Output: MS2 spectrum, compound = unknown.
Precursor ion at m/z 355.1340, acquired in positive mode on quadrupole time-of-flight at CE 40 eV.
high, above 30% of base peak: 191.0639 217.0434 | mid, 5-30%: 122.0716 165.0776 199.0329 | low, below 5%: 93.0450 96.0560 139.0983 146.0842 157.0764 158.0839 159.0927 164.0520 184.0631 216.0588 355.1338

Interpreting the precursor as [M+H]+ gives M = 355.1340 - 1.0073, i.e. 354.1267 Da.
Mass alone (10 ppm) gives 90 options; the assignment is C17H18N6OS, error +1.3 ppm, RDBE 12.
Main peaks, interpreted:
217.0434 C11H9N2OS+, loss of C6H10N4
199.0329 C11H7N2S+, loss of C6H12N4O
191.0639 C10H11N2S+, loss of C7H8N4O
165.0776 C7H9N4O+, loss of C10H10N2S
122.0716 C6H8N3+, loss of C11H11N3OS
Structural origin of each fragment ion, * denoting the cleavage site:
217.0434 *C(=O)Nc1cccnc1-c1csc(C)c1
191.0639 *Nc1cccnc1-c1csc(C)c1
165.0776 *C(=O)NC1CCc2ncnn2C1
122.0716 *C1CCc2ncnn2C1
Compound: n1cnc2n1CC(NC(=O)Nc1cccnc1-c1csc(C)c1)CC2; Formula: C17H18N6OS
